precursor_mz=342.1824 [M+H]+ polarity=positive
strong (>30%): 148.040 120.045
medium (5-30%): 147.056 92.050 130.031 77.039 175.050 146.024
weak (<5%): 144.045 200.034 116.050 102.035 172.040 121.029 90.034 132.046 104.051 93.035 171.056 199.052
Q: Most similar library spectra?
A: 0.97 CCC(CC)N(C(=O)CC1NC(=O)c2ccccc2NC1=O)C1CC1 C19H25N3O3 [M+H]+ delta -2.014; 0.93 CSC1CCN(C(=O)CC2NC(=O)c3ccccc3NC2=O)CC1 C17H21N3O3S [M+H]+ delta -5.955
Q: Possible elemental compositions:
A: C13H29Cl2N5O (+0.6 ppm), C12H23N9OS (+1.5 ppm), C19H23N3O3 (+3.5 ppm), C13H24N7O2P (+6.5 ppm), C13H28ClN3O5 (+9.9 ppm); 41 CHNOPSFCl formulas within 10 ppm
Q: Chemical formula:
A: C19H23N3O3
Q: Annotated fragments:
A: 148.040 C8H6NO2+; 147.056 C8H7N2O+; 120.045 C7H6NO+
Q: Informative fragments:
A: 77.039 = phenyl
Q: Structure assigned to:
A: N,N-dicyclobutyl-2-[(3S)-2,5-dioxo-2,3,4,5-tetrahydro-1H-1,4-benzodiazepin-3-yl]acetamide
Q: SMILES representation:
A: O=C1NC(CC(=O)N(C2CCC2)C2CCC2)C(=O)Nc2ccccc21
Q: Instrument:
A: Bruker timsTOF Pro 2
Q: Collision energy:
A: 60 eV
Q: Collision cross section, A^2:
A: 182.2
